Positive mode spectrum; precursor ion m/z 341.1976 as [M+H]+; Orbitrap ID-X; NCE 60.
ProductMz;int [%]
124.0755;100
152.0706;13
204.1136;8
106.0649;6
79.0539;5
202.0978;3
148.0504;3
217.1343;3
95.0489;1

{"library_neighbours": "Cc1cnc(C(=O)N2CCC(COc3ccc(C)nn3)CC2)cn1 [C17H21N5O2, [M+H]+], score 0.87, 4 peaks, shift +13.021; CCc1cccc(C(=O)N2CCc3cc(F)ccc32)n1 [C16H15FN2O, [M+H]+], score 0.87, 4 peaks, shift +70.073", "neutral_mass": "340.1899", "candidate_formulas": "C19H24N4O2 (+1.2 ppm), C16H25FN4O3 (-2.2 ppm), C16H28ClF3N2 (+3.0 ppm), C9H25FN10OS (-4.2 ppm); 19 CHNOPSFCl formulas within 5 ppm", "formula": "C19H24N4O2", "precursor_ion": "C19H25N4O2+", "fragments": "204.1136 C11H14N3O+; 202.0978 C11H12N3O+; 148.0504 C7H6N3O+; 106.0649 C7H8N+", "smiles": "Cc1cnc(C(=O)N2CCCCC2c2nnc(C3CCC3)o2)c(C)c1"}
